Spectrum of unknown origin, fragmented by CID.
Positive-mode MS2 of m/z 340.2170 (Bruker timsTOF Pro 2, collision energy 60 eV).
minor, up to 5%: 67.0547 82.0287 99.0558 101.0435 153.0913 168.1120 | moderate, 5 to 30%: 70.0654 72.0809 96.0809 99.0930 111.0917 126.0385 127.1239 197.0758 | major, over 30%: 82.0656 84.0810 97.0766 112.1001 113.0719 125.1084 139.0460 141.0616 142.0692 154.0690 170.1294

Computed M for [M+H]+: 340.2170 - 1.0073 = 339.2097
My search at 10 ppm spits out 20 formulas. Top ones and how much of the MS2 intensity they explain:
C16H29N5OS +1.3 ppm, 100%
C13H30FN5O2S -2.1 ppm, 89%
C14H34N3O2PS -3.6 ppm, 84%
C13H27F2N5O3 +4.5 ppm, 96%
C18H30ClN3O +5.8 ppm, 70%
Discriminating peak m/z 126.0385: C16H29N5OS explains as C6H8NS+; C13H27F2N5O3 has no candidate.
Most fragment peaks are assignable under C16H29N5OS, so it is kept (+1.3 ppm, RDBE 5).
The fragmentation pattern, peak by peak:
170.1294 C8H16N3O+, loss of C8H14N2S
154.0690 C8H12NS+, loss of C8H18N4O
142.0692 C7H12NS+, loss of C9H18N4O
141.0616 C7H11NS+, loss of C9H19N4O
112.1001 C6H12N2+, loss of C10H18N3OS
97.0766 C5H9N2+, loss of C11H21N3OS
84.0810 C5H10N+, loss of C11H20N4OS
Substructure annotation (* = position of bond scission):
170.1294 *C(=O)NCC1CN(C)CCN1C
154.0690 *CCc1nc(CC)c(C)s1
142.0692 *Cc1nc(CC)c(C)s1
141.0616 *Cc1nc(CC)c(C)s1
All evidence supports C16H29N5OS with the connectivity N(CCc1nc(CC)c(C)s1)C(=O)NCC1CN(C)CCN1C.
